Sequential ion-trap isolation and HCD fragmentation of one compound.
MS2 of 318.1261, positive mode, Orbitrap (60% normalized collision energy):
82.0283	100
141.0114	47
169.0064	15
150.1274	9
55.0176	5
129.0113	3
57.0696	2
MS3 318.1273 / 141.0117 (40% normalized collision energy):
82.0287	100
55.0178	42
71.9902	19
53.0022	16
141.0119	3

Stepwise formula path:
C16H20N3O2S+, minus C11H15NO gives C5H5N2OS+
Q: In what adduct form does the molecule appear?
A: [M+H]+
Q: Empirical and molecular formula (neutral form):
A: C16H19N3O2S
Q: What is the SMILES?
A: CC(C)(C)c1ccc(NC(=O)CSc2nccc(=O)[nH]2)cc1
Q: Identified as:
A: N-(4-tert-butylphenyl)-2-[(6-oxo-1,6-dihydro-2-pyrimidinyl)sulfanyl]acetamide
